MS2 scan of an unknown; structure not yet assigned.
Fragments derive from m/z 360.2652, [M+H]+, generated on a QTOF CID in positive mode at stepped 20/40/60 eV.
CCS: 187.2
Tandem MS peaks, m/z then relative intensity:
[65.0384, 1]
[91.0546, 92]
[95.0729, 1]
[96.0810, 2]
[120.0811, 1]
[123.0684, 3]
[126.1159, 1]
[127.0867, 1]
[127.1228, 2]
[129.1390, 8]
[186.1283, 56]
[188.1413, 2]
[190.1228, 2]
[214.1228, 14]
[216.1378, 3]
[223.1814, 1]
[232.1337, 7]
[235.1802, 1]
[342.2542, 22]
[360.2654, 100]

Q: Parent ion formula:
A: C21H34N3O2+
Q: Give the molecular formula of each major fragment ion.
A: 342.2542 C21H32N3O+, 186.1283 C13H16N+, 91.0546 C7H7+
Q: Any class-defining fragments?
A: 91.0546 = benzyl/tropylium
Q: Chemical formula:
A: C21H33N3O2
Q: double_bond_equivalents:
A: 7
Q: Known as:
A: 2-(1-benzyl-3-hydroxypiperidin-3-yl)-1-(4-ethyl-1,4-diazepan-1-yl)ethan-1-one
Q: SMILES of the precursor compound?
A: CCN1CCCN(C(=O)CC2(O)CCCN(Cc3ccccc3)C2)CC1
